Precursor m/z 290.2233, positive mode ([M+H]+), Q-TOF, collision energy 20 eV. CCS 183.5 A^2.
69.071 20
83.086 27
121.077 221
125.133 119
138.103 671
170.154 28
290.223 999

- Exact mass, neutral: 289.2154
- Possible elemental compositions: C14H28FN3O2 (-1.8 ppm), C17H27N3O (+2.1 ppm), C14H31N3OS (-9.5 ppm); 6 CHNOPSFCl formulas within 10 ppm
- Best-fit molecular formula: C17H27N3O
- Can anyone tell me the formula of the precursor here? C17H28N3O+
- Determine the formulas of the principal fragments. 138.103 C7H12N3+, 125.133 C9H17+, 121.077 C7H9N2+
- Substructures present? amide, pyrazole
- Proper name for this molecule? (1r,4r)-4-(propan-2-yl)-N-(4,5,6,7-tetrahydro-1H-indazol-5-yl)cyclohexane-1-carboxamide
- Deduced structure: CC(C)C1CCC(C(=O)NC2CCc3[nH]ncc3C2)CC1
